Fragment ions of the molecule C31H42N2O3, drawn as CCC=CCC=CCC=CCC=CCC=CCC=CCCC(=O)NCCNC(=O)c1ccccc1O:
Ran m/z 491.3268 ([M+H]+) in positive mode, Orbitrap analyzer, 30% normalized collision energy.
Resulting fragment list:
121.0284  13
164.0707  100
174.1279  47
181.0975  19
199.1444  32
293.1862  23
354.2790  23
